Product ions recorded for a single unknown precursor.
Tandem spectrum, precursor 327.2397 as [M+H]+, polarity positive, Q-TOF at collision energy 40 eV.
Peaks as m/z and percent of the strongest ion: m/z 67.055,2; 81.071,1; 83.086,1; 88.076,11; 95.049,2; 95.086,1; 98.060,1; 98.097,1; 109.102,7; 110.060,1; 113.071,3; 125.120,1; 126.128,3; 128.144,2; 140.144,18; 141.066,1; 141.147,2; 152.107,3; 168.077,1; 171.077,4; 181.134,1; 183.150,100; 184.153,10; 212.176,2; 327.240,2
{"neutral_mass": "326.2318", "formula": "C16H30N4O3", "groups": "lactam; methoxy; tertiary amine; urea; piperidine", "smiles": "COCCN1CN(C(=O)NCC2N(C)CCCC2(C)C)CC1=O"}
